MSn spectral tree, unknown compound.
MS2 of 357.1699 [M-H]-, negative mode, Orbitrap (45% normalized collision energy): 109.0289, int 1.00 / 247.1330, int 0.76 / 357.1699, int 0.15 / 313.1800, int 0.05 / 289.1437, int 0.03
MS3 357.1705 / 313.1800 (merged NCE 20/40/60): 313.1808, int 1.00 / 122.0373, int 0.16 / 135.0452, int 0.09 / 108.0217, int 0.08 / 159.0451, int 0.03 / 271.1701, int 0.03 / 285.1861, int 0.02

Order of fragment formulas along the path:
C21H25O5-, minus CO2 gives C20H25O3-
Q: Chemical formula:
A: C21H26O5
Q: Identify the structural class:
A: Organic oxygen compounds > Organooxygen compounds
Q: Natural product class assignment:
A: Polyketides > Aromatic polyketides
Q: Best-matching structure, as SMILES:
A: O=C(CCCCCCCCc1ccc(O)c(O)c1)c1c(O)cccc1O
Q: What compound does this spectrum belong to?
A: Malabaricone C
Q: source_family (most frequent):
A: Myristicaceae
